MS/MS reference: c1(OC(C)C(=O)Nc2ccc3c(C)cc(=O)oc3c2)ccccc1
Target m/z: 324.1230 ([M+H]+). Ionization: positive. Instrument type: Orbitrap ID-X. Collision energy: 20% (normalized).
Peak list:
121.065 7 C8H9O+
176.070 12 C10H10NO2+
202.086 9 C12H12NO2+
230.081 17 C13H12NO3+
231.089 10 C13H13NO3+
324.123 100 C19H18NO4+
